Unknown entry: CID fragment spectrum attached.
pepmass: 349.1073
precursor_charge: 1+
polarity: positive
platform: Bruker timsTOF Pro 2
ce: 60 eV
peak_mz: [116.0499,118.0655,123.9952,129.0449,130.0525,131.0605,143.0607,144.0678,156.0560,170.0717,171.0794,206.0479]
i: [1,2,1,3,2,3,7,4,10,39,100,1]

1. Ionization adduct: [M+H]+
2. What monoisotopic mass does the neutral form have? 348.0989
3. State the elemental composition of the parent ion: C16H18ClN4O3+
4. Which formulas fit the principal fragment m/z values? 170.0717 C10H8N3+; 156.0560 C9H6N3+
5. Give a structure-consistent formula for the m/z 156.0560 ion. C9H6N3+
6. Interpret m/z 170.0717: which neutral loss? C6H10ClNO3
7. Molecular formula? C16H17ClN4O3
8. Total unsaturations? 10
9. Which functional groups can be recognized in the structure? carboxylic acid; amide; pyridine; pyrrolidine; pyrazole; aryl chloride
10. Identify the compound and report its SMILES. Cc1cc(C)n(-c2ccc(Cl)c(C(=O)N3CCC(C(=O)O)C3)n2)n1
